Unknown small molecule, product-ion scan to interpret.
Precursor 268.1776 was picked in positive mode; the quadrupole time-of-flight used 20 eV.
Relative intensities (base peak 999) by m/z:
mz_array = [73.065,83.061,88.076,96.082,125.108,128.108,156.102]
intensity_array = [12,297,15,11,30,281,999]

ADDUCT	[M+H]+
NEUTRAL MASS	267.1695
PRECURSOR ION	C12H22N5O2+
FRAGMENTS	156.102 C8H14NO2+; 128.108 C7H14NO+
FORMULA	C12H21N5O2
GROUPS	ester, methoxy, tertiary amine
SMILES	COC(=O)C(C)N(Cc1nnnn1C(C)C)C1CC1
